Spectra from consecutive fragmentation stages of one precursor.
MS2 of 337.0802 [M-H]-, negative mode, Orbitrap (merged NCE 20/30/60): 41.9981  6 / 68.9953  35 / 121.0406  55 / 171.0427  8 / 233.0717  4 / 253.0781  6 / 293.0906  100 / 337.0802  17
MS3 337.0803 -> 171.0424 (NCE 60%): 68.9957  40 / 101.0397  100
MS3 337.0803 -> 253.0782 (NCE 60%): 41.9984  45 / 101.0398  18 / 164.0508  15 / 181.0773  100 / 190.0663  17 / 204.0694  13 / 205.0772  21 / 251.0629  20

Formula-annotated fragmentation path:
C16H12F3N2O3- -(C7H6N2O3)-> C9H6F3-
C16H12F3N2O3- -(CH2F2O2)-> C15H10FN2O-
- Formula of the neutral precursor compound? C16H13F3N2O3
- Structure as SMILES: O=C(O)c1ccc(C(=O)NC(CC(F)(F)F)c2ccccc2)nc1
